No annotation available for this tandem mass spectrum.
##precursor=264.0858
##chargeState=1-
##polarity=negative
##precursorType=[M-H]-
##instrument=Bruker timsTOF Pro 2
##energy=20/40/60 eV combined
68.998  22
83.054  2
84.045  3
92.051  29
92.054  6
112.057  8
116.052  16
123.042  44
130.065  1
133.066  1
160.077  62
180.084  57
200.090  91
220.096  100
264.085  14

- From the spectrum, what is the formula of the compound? C11H14F3NO3
- Substructures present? carboxylic acid, amide, piperidine, trifluoromethyl
- Compound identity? 1-[3-(trifluoromethyl)piperidine-1-carbonyl]cyclopropane-1-carboxylic acid
- Give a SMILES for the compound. O=C(O)C1(C(=O)N2CCCC(C(F)(F)F)C2)CC1
